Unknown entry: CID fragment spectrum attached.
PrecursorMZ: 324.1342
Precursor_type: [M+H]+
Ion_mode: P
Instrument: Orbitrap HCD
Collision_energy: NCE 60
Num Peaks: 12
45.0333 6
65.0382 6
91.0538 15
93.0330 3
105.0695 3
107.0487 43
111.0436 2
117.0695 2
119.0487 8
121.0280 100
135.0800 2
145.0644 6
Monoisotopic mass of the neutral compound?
323.1270
Any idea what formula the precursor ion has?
C18H18N3O3+
Major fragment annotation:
145.0644 C10H9O+; 121.0280 C7H5O2+; 119.0487 C8H7O+; 107.0487 C7H7O+; 105.0695 C8H9+; 91.0538 C7H7+; 65.0382 C5H5+; 45.0333 C2H5O+
Peak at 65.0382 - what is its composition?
C5H5+
Interpret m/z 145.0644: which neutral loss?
C8H9N3O2
Assigned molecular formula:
C18H17N3O3
Determine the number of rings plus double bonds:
12
Identify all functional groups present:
amide; benzene ring
Connectivity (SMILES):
CCCOc1ccccc1C(=O)Nc1nonc1-c1ccccc1
